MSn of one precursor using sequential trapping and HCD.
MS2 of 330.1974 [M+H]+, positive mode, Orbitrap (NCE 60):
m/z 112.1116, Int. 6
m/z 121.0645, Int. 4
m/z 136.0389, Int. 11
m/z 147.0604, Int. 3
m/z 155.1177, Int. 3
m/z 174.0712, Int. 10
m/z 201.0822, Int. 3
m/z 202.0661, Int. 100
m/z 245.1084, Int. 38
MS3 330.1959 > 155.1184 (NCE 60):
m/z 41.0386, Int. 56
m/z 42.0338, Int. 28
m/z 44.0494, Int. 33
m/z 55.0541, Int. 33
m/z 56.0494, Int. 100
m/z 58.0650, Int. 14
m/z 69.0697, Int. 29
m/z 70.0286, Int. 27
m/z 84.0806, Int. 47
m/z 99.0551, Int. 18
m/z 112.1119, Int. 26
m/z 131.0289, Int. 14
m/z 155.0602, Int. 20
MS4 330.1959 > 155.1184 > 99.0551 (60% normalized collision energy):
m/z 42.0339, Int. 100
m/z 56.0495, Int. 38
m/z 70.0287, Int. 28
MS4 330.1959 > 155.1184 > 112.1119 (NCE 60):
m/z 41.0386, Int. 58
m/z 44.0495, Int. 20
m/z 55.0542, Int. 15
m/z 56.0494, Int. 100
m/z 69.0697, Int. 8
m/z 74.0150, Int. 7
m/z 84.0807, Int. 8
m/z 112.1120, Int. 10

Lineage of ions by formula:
C19H25FN3O+ -(C11H10FN)-> C8H15N2O+ -(C4H8)-> C4H7N2O+
C19H25FN3O+ -(C11H10FN)-> C8H15N2O+ -(CHNO)-> C7H14N+
{"formula": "C19H24FN3O", "name": "4-(4-FLUOROPHENYL)-1-METHYL-N-[2-(PIPERIDIN-1-YL)ETHYL]-1H-PYRROLE-2-CARBOXAMIDE", "smiles": "Cn1cc(-c2ccc(F)cc2)cc1C(=O)NCCN1CCCCC1"}
